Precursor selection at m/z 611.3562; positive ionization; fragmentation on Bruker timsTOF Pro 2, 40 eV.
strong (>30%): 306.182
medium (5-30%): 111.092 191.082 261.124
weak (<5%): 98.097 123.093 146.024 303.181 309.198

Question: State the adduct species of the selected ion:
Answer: [2M+H]+
Question: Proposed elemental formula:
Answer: C16H23N3O3
Question: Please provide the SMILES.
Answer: CN(C)C(=O)Nc1cccc(C(=O)N2CC(O)C(C)(C)C2)c1
Question: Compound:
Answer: 1-[3-(4-hydroxy-3,3-dimethylpyrrolidine-1-carbonyl)phenyl]-3,3-dimethylurea
